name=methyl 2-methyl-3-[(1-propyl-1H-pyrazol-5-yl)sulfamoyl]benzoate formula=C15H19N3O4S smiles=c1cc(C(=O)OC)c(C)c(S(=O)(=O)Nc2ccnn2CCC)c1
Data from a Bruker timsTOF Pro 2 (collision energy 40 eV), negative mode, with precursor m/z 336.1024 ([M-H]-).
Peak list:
big peaks (30-100%): [336.104 [C15H18N3O4S-] 149.061 [C9H9O2-] 179.989 137.007 [C7H5OS-] 123.080 [C8H11O-] 213.127 213.023 [C9H9O4S-] 108.004 94.042 [C4H4N3-] 180.996 [C8H5O3S-]]
mid-size peaks (5-30%): [195.011 [C9H7O3S-] 230.093]
Ion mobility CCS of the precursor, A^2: 177.1
